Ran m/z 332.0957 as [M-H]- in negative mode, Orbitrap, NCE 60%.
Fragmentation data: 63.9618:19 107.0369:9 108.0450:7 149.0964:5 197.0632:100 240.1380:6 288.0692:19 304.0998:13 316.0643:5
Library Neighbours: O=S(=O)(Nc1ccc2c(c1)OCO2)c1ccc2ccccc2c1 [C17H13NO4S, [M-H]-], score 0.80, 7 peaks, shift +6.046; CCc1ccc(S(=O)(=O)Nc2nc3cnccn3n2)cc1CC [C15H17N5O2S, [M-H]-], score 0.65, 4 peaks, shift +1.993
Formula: C17H19NO4S
Precursor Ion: C17H18NO4S-
Neutral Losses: CO (carbon monoxide) to 304.0998
Smiles: CC(C)(C)c1ccc(S(=O)(=O)Nc2ccc3c(c2)OCO3)cc1
